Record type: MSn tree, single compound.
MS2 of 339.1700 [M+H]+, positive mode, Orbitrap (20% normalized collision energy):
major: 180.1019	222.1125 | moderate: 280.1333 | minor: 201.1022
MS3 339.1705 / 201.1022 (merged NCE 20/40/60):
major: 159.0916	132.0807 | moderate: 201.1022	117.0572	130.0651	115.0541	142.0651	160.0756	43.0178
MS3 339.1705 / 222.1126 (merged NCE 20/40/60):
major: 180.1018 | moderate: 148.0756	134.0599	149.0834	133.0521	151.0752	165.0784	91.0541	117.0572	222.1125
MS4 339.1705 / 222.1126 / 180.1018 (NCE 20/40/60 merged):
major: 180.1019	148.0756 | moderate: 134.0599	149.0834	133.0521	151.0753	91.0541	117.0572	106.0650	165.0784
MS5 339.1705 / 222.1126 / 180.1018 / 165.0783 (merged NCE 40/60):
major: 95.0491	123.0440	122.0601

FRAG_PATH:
C20H23N2O3+, minus C8H10O2 gives C12H13N2O+
C20H23N2O3+, minus C8H7N gives C12H16NO3+, minus C2H2O gives C10H14NO2+, minus CH3 gives C9H11NO2+
{"formula": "C20H22N2O3", "smiles": "c12ccccc1[nH]cc2C(CNC(C)=O)c1cccc(OC)c1OC"}
